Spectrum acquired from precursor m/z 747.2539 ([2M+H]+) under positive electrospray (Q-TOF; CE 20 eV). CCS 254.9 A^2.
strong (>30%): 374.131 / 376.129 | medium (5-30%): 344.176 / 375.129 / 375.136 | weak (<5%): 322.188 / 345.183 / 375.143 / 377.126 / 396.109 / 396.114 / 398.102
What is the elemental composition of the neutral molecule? C16H24ClN3O3S
